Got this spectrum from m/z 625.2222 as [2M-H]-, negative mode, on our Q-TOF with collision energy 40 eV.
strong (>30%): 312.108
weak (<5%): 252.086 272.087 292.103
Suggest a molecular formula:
C13H14F3N5O
Precursor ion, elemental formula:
C26H27F6N10O2-
